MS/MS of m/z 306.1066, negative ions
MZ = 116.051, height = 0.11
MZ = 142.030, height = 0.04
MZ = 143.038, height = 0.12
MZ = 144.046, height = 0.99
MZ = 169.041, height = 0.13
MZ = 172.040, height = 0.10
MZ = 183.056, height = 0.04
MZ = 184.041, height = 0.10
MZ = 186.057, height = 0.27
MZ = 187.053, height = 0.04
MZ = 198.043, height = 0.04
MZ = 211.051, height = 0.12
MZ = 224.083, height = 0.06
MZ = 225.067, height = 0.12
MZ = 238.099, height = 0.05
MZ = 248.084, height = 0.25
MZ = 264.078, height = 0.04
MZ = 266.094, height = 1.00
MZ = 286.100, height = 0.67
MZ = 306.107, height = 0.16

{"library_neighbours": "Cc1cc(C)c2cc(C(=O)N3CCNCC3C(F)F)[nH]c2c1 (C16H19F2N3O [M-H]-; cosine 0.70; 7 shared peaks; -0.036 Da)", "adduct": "[M-H]-", "neutral_mass": "307.1132", "formula": "C15H15F2N3O2", "rdbe": "9", "groups": "amide; secondary amine; benzene ring; pyridine; piperazine", "smiles": "N1CCN(C(=O)c2cccc3ccc(O)nc23)C(C(F)F)C1", "name": "8-[2-(difluoromethyl)piperazine-1-carbonyl]quinolin-2-ol", "instrument": "Bruker timsTOF Pro 2", "collision_energy": "stepped 20/40/60 eV", "ccs": "163.9"}
